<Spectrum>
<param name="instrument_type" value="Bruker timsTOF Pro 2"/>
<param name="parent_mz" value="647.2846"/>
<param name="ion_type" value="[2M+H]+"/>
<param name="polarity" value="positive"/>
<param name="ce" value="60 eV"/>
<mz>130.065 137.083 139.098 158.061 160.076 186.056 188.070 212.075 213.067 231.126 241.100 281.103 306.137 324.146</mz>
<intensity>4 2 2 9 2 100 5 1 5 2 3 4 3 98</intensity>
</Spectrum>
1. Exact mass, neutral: 323.1382
2. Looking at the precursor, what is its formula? C34H35N10O4+
3. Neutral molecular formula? C17H17N5O2
4. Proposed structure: Cc1nc(-c2ccco2)ccc1C(=O)N1CCn2c(C)nnc2C1
